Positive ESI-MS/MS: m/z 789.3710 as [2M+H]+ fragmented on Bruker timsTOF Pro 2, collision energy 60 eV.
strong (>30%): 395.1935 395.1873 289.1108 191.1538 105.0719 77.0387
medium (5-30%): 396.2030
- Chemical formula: C22H23FN4O2
- What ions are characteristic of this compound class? 77.0387 = phenyl
- Structure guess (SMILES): Cc1ccccc1CN1CCN(C(=O)c2nn(-c3ccc(F)cc3)cc2O)CC1
